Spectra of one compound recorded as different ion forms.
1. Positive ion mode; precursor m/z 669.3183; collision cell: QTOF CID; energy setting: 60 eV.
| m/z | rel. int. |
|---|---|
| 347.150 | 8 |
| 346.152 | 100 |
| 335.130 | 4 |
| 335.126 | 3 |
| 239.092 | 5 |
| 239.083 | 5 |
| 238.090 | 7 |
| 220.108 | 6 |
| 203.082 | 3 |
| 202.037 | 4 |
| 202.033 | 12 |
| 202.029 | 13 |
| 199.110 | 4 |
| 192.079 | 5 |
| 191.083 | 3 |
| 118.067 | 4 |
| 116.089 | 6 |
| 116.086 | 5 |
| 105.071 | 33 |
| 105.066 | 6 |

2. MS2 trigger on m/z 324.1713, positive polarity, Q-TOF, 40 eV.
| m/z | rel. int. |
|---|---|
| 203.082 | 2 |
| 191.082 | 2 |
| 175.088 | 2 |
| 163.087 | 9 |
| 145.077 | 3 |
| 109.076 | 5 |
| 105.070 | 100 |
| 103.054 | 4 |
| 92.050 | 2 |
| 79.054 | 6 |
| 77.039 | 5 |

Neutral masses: 323.1645 from 669.3183 as [2M+Na]+; 323.1640 from 324.1713 as [M+H]+.
FORMULA	C19H21N3O2
FRAGMENTS	from the [2M+Na]+ precursor, 192.079 C12H11NNa+, 118.067 C8H8N+, 105.071 C8H9+
SMILES	c1(NC(=O)C2CC(=O)N(Cc3ccc(C)cc3)C2)ncccc1C
